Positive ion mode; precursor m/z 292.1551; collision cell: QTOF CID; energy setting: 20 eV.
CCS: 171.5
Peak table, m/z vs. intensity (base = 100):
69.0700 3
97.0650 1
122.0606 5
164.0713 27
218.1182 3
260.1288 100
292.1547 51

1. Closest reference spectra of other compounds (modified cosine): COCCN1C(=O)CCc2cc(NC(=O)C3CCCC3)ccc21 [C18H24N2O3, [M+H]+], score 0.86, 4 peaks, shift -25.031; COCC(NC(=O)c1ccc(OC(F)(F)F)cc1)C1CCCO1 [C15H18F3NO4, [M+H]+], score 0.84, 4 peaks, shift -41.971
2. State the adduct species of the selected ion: [M+H]+
3. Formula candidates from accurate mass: C17H17N5 (-2.0 ppm), C16H21NO4 (+2.6 ppm), C9H18FN7O3 (+7.9 ppm); 18 CHNOPSFCl formulas within 10 ppm
4. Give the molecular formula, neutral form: C16H21NO4
5. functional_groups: ester; amide; methoxy; benzene ring
6. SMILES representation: COC(=O)CCOc1ccc(NC(=O)C2CCCC2)cc1
